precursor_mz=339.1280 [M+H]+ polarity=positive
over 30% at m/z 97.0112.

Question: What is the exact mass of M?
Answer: 338.1201
Question: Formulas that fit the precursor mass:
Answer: C18H18N4OS (+1.7 ppm), C15H25ClFO3P (-2.0 ppm), C10H14N10O4 (+2.3 ppm), C13H24FN2O3PS (-6.5 ppm), C18H15FN4O2 (+8.3 ppm); 70 CHNOPSFCl formulas within 10 ppm
Question: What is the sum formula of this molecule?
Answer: C18H18N4OS
Question: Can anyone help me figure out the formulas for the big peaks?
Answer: 97.0112 C5H5S+
Question: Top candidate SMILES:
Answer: CC1c2ccccc2CCN1C(=O)c1cn(Cc2cccs2)nn1
Question: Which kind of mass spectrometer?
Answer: Bruker timsTOF Pro 2
Question: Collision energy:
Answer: 60 eV
Question: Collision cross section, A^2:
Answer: 179.9
